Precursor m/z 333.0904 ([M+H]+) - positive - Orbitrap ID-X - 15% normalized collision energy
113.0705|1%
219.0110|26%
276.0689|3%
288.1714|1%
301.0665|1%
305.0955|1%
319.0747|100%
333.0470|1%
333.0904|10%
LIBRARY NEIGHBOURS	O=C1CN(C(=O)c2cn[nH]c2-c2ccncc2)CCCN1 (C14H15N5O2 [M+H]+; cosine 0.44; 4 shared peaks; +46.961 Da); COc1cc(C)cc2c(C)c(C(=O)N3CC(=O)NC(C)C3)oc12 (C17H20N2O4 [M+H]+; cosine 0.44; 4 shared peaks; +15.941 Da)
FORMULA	C16H16N2O4S
SMILES	COC(=O)c1cccc2sc(C(=O)N3CC(=O)NC(C)C3)cc12
